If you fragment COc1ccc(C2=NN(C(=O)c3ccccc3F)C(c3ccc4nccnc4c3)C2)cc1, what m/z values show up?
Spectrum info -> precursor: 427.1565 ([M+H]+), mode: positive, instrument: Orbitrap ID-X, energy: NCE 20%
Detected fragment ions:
123.0236 : 7, 184.0502 : 4, 271.0874 : 3, 288.1130 : 9, 331.1188 : 4, 427.1559 : 100
